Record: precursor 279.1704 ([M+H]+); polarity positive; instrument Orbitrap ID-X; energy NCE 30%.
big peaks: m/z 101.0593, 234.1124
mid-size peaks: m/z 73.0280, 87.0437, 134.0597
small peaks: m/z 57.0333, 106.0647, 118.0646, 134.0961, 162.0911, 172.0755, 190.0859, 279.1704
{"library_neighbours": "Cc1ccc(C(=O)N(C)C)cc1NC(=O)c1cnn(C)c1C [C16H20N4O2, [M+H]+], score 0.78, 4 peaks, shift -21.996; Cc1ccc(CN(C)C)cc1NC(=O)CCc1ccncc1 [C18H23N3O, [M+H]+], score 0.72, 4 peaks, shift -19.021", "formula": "C15H22N2O3", "fragments": "234.1124 C13H16NO3+; 162.0911 C10H12NO+; 134.0597 C8H8NO+; 106.0647 C7H8N+; 101.0593 C5H9O2+; 87.0437 C4H7O2+; 73.0280 C3H5O2+", "smiles": "CCNCc1ccccc1NC(=O)C1OCCOC1C"}
